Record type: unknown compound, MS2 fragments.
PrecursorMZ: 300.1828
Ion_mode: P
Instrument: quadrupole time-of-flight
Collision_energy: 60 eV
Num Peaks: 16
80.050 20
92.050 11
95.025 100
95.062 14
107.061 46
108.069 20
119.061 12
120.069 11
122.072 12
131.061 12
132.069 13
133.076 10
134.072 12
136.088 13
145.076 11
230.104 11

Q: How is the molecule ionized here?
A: [M+H]+
Q: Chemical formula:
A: C16H21N5O
Q: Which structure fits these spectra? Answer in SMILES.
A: O=C(NCc1ccnc(N2CCCCCC2)c1)c1cn[nH]c1
